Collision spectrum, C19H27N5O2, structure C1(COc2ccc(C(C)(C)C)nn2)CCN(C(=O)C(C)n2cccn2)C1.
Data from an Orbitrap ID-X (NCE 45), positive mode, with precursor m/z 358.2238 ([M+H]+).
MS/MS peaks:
mz_array = np.array([67.0541, 82.0650, 84.0806, 95.0602, 110.0963, 138.0913, 152.0818, 152.1181, 153.1022, 206.1289, 207.1492, 218.1655, 219.1492, 236.1759, 262.1914, 290.1866])
intensity_array = np.array([3, 15, 24, 100, 16, 5, 8, 3, 7, 17, 3, 5, 4, 10, 4, 2])
assignment = ["C5H7+", "C5H8N+", "C5H10N+", "C5H7N2+", "C7H12N+", "C8H12NO+", "C7H10N3O+", "C8H14N3+", "C8H13N2O+", "C11H16N3O+", "C12H19N2O+", "C13H20N3+", "C13H19N2O+", "C13H22N3O+", "C15H24N3O+", "C16H24N3O2+"]
